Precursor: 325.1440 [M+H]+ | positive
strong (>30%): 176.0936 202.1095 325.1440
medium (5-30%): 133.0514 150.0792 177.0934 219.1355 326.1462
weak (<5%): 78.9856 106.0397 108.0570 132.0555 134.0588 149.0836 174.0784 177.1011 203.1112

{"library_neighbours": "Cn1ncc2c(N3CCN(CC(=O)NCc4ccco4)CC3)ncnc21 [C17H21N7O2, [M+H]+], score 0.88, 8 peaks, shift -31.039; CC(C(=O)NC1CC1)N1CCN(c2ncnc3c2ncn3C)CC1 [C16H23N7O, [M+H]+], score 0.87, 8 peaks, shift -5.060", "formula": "C13H20N6O2S", "fragments": "219.1355 C10H15N6+; 202.1095 C10H12N5+; 176.0936 C8H10N5+; 133.0514 C6H5N4+", "smiles": "Cn1ncc2c(N3CCN(CCS(C)(=O)=O)CC3)ncnc21", "instrument": "Bruker timsTOF Pro 2", "collision_energy": "stepped 20/40/60 eV", "ccs": "166.0"}
